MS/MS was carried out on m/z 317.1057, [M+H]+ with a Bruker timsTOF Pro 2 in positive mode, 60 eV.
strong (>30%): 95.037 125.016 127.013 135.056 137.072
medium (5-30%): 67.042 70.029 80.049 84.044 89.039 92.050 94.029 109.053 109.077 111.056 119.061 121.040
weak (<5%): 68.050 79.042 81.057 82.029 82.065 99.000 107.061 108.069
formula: C17H17ClN2O2
smiles: CC(Cc1ccc(Cl)cc1)C(=O)N1CCOc2ccncc21
